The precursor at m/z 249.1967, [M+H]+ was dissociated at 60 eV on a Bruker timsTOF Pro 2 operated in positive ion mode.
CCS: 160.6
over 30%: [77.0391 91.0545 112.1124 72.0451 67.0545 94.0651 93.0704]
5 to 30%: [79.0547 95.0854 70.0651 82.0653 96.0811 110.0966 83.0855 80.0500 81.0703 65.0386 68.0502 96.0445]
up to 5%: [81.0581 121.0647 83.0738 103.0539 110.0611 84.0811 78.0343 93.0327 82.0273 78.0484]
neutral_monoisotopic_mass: 248.1889. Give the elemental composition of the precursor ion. C15H25N2O+. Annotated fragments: 112.1124 C7H14N+; 91.0545 C7H7+; 77.0391 C6H5+; 72.0451 C3H6NO+; 67.0545 C5H7+. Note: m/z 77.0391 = C6H5+. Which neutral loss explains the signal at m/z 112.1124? C8H11NO. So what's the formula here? C15H24N2O. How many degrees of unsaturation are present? 5. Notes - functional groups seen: amide; primary amine; piperidine. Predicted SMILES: C=CC1CCN(C(=O)C2C3CCC(C3)C2N)CC1.
